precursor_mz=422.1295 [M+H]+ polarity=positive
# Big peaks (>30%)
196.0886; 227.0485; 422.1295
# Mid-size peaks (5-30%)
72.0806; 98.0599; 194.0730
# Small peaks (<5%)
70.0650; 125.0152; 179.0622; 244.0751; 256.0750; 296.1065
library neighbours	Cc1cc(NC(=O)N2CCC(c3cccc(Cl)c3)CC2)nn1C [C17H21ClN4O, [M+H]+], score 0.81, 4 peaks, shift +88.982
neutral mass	421.1227
candidate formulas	C20H24ClN3O3S (-1.1 ppm), C15H21F2N5O5S (-2.2 ppm), C12H23Cl2F2N7O3 (+3.5 ppm); 96 CHNOPSFCl formulas within 5 ppm
formula	C20H24ClN3O3S
fragments	227.0485 C9H11N2O3S+, 196.0886 C11H15ClN+, 194.0730 C11H13ClN+
diagnostic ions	125.0152 = chlorobenzyl, 70.0650 = pyrrolinium (proline/pyrrolidine immonium)
smiles	O=C(c1cc(S(=O)(=O)N2CCCC2Cc2ccccc2Cl)c[nH]1)N1CCCC1
instrument	Orbitrap ID-X
collision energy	20% (normalized)
